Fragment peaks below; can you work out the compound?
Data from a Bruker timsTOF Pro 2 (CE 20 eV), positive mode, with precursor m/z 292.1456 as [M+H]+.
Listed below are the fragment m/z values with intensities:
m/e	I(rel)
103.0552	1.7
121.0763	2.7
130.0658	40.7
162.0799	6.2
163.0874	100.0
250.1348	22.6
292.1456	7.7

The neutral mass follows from [M+H]+ as 292.1456 - 1.0073 = 291.1383 Da.
The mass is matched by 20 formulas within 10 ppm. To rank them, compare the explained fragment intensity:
C18H17N3O +4.0 ppm, 99%
C8H15F2N9O +5.4 ppm, 95%
C15H18FN3O2 +0.1 ppm, 86%
C15H21N3OS -7.6 ppm, 86%
The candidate C18H17N3O wins on explained fragment intensity; error +4.0 ppm, RDBE 12.
Here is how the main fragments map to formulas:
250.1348 C16H16N3+, loss of C2H2O
163.0874 C9H11N2O+, loss of C9H7N
162.0799 C9H10N2O+, loss of C9H8N
130.0658 C9H8N+, loss of C9H10N2O
Solution: 3-{1-[(2-oxo-1,2,3,4-tetrahydroquinolin-7-yl)amino]ethyl}benzonitrile (C18H17N3O), SMILES CC(Nc1ccc2c(c1)NC(=O)CC2)c1cccc(C#N)c1.
